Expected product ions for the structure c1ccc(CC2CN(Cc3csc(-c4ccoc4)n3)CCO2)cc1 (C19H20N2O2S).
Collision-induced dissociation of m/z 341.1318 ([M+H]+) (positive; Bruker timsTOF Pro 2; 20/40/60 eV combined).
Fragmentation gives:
70.9959 7
94.0295 5
164.0177 82 C8H6NOS+
280.0803 2 C17H14NOS+
341.1327 100 C19H21N2O2S+
